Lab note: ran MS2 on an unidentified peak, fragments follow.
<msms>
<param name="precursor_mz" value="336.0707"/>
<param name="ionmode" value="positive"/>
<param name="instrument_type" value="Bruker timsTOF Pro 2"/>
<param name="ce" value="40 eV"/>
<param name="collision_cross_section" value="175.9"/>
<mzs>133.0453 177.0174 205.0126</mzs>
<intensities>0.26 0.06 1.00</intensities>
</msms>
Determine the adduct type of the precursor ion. [M+H]+. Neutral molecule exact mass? 335.0628. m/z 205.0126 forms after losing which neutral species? C5H9NO3. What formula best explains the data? C16H14FNO4S. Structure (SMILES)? O=C(O)C1COCCN1C(=O)c1ccc(-c2ccc(F)cc2)s1.
